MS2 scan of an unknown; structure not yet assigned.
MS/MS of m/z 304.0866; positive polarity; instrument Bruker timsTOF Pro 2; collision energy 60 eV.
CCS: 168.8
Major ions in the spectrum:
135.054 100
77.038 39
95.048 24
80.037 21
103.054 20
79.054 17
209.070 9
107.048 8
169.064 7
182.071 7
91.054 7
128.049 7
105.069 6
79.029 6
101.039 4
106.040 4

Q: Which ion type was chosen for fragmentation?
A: [M+H]+
Q: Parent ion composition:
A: C13H14N5O2S+
Q: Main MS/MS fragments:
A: 103.054 C8H7+; 79.054 C6H7+; 77.038 C6H5+
Q: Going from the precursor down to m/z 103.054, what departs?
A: C5H7N5O2S
Q: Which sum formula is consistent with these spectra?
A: C13H13N5O2S
Q: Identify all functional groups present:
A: aniline nitrogen, sulfonamide, benzene ring, pyrimidine
Q: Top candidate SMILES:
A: CCc1ccc(S(=O)(=O)Nc2nc3ncccn3n2)cc1
